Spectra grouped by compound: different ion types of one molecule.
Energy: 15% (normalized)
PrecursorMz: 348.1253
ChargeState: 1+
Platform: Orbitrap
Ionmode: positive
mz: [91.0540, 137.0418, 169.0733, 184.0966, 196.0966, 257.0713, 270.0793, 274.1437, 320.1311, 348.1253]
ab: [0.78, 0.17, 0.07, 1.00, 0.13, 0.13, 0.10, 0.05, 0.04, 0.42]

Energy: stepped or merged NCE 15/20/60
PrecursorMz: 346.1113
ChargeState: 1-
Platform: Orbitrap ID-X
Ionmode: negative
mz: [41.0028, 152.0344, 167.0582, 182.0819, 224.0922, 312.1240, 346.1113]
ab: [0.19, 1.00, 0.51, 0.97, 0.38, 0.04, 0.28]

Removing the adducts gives 347.1180 from 348.1253 as [M+H]+; 347.1186 from 346.1113 as [M-H]-.
1. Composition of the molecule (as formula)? C18H21NO4S
2. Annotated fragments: from the [M+H]+ precursor, 257.0713 C11H15NO4S+, 196.0966 C10H14NO3+, 184.0966 C9H14NO3+, 137.0418 C8H9S+, 91.0540 C7H7+
3. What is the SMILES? COc1cc(NC(=O)CSCc2ccccc2)cc(OC)c1OC
